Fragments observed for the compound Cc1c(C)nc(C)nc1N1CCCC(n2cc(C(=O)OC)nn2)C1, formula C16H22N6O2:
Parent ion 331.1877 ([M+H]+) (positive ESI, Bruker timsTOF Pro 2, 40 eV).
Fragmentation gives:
80.050 <11>, 121.076 <23>, 122.084 <22>, 123.091 <4>, 135.092 <7>, 136.100 <21>, 137.098 <9>, 148.088 <14>, 149.108 <5>, 150.103 <100>, 161.095 <4>, 162.103 <92>, 164.118 <12>, 176.118 <91>, 190.134 <56>, 204.150 <77>
